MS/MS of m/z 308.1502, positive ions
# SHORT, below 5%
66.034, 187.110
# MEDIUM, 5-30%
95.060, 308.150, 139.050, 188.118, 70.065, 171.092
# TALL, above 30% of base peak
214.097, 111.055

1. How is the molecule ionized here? [M+H]+
2. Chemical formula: C17H17N5O
3. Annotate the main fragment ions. 214.097 C12H12N3O+, 188.118 C11H14N3+, 171.092 C11H11N2+, 95.060 C5H7N2+
4. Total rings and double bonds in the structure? 12
5. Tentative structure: c1(C(=O)Nc2cccc(-c3nc(C)c(C)[nH]3)c2)cnc(C)cn1
6. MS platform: Orbitrap ID-X
7. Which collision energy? 45% (normalized)
